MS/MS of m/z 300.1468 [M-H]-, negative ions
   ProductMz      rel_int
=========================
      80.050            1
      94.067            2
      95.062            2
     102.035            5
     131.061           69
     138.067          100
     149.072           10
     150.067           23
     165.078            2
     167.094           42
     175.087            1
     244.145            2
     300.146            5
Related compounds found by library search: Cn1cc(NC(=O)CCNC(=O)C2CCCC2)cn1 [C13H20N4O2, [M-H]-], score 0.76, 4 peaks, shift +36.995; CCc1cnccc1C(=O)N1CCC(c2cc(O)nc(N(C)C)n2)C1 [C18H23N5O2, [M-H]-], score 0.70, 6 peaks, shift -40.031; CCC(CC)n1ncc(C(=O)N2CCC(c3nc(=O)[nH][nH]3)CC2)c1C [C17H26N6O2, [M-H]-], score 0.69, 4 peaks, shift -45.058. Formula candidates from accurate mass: C15H19N5O2 (+0.7 ppm), C12H23ClF3N3 (+2.7 ppm), C9H21F2N5O4 (-6.9 ppm), C9H24ClN5O4 (+8.0 ppm), C8H24N5O5P (+8.5 ppm); 23 CHNOPSFCl formulas within 10 ppm. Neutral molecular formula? C15H19N5O2. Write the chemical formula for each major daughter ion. 167.094 C7H11N4O-; 138.067 C6H8N3O-; 131.061 C8H7N2-. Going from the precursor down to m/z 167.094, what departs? C8H7NO. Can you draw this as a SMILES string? CNc1ccccc1C(=O)N1CCCC(c2nc(=O)[nH][nH]2)C1. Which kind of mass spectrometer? Bruker timsTOF Pro 2. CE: 40 eV. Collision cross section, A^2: 169.7.
